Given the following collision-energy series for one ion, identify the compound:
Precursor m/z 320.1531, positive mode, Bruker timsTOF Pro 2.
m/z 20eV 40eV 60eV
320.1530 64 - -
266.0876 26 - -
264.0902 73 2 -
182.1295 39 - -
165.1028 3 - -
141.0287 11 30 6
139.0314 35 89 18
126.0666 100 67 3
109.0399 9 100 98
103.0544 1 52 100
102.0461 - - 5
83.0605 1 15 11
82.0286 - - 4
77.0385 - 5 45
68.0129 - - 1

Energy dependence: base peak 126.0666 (C5H8N3O+) at low CE -> 103.0544 (C8H7+) at high CE.
adduct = [M+H]+
formula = C17H22ClN3O
name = 1-tert-butyl-N-[1-(3-chlorophenyl)ethyl]-5-methyl-1H-pyrazole-4-carboxamide
smiles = Cc1c(C(=O)NC(C)c2cccc(Cl)c2)cnn1C(C)(C)C
